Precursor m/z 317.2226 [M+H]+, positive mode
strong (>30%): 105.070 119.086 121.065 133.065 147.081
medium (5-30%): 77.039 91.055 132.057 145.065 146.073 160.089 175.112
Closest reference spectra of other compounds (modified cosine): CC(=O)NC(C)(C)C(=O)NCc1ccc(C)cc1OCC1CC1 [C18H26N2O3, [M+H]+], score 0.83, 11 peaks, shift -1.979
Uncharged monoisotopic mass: 316.2151
Possible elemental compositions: C19H28N2O2 (+0.8 ppm), C14H28F4N2O (+4.9 ppm), C16H32N2O2S (-9.9 ppm); 12 CHNOPSFCl formulas within 10 ppm
What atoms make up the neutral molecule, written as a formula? C19H28N2O2
Peaks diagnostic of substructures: 91.055 = benzyl/tropylium; 77.039 = phenyl
Structure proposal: CC(=O)N1CCC(NCc2ccc(C)cc2OCC2CC2)CC1
Instrument: Bruker timsTOF Pro 2
CE: 40 eV
CCS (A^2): 181.2
